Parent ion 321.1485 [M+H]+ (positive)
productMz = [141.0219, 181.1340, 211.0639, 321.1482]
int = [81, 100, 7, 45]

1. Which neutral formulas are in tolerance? C16H21ClN4O (+2.6 ppm), C18H21FO4 (-3.6 ppm), C14H25O6P (+7.3 ppm), C13H21FN2O6 (+8.9 ppm); 44 CHNOPSFCl formulas within 10 ppm
2. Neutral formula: C16H21ClN4O
3. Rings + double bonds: 8
4. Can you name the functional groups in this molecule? pyridine, pyrazole, aryl chloride
5. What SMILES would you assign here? Cc1nn(C)c(C)c1C1OCCC1CNc1ccncc1Cl
6. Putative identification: 3-chloro-N-{[(2S,3R)-2-(1,3,5-trimethyl-1H-pyrazol-4-yl)oxolan-3-yl]methyl}pyridin-4-amine
7. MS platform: Bruker timsTOF Pro 2
8. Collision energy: 20 eV
9. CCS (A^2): 174.4
